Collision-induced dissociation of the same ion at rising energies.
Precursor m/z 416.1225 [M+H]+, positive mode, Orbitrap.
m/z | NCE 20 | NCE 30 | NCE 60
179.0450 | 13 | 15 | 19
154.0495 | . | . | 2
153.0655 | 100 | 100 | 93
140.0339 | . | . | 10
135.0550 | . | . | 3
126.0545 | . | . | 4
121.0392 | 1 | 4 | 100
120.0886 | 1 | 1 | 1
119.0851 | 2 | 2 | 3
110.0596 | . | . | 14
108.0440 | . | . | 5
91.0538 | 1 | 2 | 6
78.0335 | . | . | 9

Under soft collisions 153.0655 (C7H9N2O2+) leads; under hard collisions 121.0392 (C6H5N2O+) leads.
1. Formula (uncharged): C21H16F3N3O3
2. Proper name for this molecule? S1P1 Agonist III
3. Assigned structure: COc1ccncc1C(=O)NC(=O)Nc1ccc(-c2ccccc2)c(C(F)(F)F)c1
